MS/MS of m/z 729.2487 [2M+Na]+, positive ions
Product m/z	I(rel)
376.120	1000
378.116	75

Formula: C20H20ClN3O
Instrument: Bruker timsTOF Pro 2
Collision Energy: 60 eV
Ccs: 261.2
